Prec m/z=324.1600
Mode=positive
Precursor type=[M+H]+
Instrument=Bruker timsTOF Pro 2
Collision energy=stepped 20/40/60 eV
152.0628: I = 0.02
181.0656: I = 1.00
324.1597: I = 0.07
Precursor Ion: C20H22NO3+
Fragments: 181.0656 C13H9O+
Formula: C20H21NO3
Smiles: CCC1CN(C(=O)C2c3ccccc3Oc3ccccc32)CCO1
